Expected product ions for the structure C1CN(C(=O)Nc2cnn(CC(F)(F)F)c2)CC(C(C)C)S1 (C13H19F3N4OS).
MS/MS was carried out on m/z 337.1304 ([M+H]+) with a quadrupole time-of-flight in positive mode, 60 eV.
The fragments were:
- high, > 30 %: 110.022
- mid, 5–30 %: 61.011	67.054	69.070	76.022	83.011	86.097	90.038	101.042	104.017	146.101	164.043
- low, ≤ 5 %: 70.030	88.022	129.073	137.034
Collision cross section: 177.8
